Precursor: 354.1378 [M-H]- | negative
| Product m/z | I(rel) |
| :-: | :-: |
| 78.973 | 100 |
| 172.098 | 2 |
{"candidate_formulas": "C17H25NO5S (-0.8 ppm), C12H24Cl2FN7 (-1.0 ppm), C18H23F2NO2S (+9.3 ppm); 58 CHNOPSFCl formulas within 10 ppm", "formula": "C17H25NO5S", "fragments": "78.973 HNO2S-", "rdbe": "6", "smiles": "CCc1ccc(CS(=O)(=O)NCC(C(=O)O)C2CCOCC2)cc1", "instrument": "Bruker timsTOF Pro 2", "collision_energy": "60 eV", "ccs": "184.8"}
